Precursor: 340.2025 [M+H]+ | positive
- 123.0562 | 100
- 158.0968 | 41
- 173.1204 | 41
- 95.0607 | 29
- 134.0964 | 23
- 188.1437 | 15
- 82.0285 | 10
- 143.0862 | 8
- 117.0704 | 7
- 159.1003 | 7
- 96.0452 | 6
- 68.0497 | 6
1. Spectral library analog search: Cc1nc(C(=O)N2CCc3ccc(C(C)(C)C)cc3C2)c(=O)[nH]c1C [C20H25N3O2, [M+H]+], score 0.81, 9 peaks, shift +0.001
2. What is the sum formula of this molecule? C20H25N3O2
3. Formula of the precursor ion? C20H26N3O2+
4. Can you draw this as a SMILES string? C(=O)(c1nc(C)c(C)[nH]c1=O)N1CCc2cc(C(C)(C)C)ccc2C1
5. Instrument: Bruker timsTOF Pro 2
6. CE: 60 eV
7. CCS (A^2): 191.7
